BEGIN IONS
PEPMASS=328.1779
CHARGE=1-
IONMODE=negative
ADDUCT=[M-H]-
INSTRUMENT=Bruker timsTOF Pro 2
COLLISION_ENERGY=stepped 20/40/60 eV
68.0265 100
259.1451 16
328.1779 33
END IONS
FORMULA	C17H23N5O2
SMILES	CCC(C)NC(=O)c1cccc(CNC(=O)CCn2cncn2)c1
NAME	N-(butan-2-yl)-3-{[3-(1H-1,2,4-triazol-1-yl)propanamido]methyl}benzamide
